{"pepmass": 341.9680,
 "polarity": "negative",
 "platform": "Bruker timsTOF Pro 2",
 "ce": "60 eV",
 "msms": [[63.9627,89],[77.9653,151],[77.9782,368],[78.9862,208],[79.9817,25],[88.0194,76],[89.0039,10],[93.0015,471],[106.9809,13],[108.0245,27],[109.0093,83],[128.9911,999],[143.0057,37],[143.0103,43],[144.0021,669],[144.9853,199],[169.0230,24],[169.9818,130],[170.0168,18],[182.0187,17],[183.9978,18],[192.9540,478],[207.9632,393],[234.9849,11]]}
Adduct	[M-H]-
Formula	C10H11ClFNO5S2
Smiles	O=S1(=O)CC(O)C(NS(=O)(=O)c2cc(F)cc(Cl)c2)C1
